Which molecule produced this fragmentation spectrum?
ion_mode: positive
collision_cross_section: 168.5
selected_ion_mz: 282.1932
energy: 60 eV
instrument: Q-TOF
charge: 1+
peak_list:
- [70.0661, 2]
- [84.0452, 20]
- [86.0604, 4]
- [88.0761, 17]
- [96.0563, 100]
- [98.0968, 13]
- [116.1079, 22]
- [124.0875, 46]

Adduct [M+H]+ -> M = 282.1932 - 1.0073 = 281.1859 Da
Against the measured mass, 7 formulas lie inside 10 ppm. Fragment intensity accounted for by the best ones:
C10H24FN5O3 -1.4 ppm, 91%
C13H23N5O2 +2.7 ppm, 100%
C11H28N3O3P -3.2 ppm, 26%
Highest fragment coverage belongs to C13H23N5O2, which deviates by +2.7 ppm and has RDBE 5.
Given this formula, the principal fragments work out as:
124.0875 C6H10N3+, loss of C7H14N2O2
116.1079 C6H14NO+, loss of C7H10N4O
98.0968 C6H12N+, loss of C7H12N4O2
96.0563 C4H6N3+, loss of C9H18N2O2
88.0761 C4H10NO+, loss of C9H14N4O
86.0604 C4H8NO+, loss of C9H16N4O
84.0452 C4H6NO+, loss of C9H18N4O
Cleaved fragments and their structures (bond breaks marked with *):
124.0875 *Cc1nn(CC)nc1C
116.1079 *N1CCCOCC1C
Structure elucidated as CCn1nc(C)c(CNC(=O)N2CCCOCC2C)n1; its formula is C13H23N5O2.
